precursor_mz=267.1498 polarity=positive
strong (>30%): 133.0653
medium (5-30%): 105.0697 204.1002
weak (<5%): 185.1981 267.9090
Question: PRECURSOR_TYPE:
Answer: [M+H]+
Question: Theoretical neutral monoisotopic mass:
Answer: 266.1431
Question: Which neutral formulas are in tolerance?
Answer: C9H20ClFN6 (+1.2 ppm), C14H19FN2O2 (-2.0 ppm), C16H23ClO (-4.6 ppm), C9H22N4O3S (+4.7 ppm), C10H15FN8 (+8.1 ppm); 13 CHNOPSFCl formulas within 10 ppm
Question: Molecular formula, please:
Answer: C14H19FN2O2
Question: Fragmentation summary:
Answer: 204.1002 C12H14NO2+; 133.0653 C9H9O+; 105.0697 C8H9+
Question: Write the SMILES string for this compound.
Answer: Cc1cccc(C(=O)NC(C)C(=O)NCCF)c1C
Question: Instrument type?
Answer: Bruker timsTOF Pro 2
Question: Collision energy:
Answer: 20 eV
Question: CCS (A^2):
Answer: 228.0
